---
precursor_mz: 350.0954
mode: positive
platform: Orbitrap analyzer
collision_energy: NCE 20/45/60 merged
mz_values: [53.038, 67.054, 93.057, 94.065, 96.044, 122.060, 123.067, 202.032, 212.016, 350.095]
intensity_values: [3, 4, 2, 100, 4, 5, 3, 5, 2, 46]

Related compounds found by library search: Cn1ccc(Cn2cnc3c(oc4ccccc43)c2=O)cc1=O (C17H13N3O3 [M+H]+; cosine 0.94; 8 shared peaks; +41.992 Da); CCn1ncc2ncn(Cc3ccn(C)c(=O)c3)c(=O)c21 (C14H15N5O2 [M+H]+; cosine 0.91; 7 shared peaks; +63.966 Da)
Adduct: [M+H]+
State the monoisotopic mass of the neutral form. 349.0885
Suggest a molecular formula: C19H15N3O2S
Which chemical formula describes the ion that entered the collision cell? C19H16N3O2S+
Assign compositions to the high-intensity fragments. 122.060 C7H8NO+; 96.044 C5H6NO+; 94.065 C6H8N+
Please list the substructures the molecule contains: benzene ring, pyridine, thiophene, pyrimidine
Resolved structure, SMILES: Cn1ccc(Cn2cnc3cc(-c4ccccc4)sc3c2=O)cc1=O
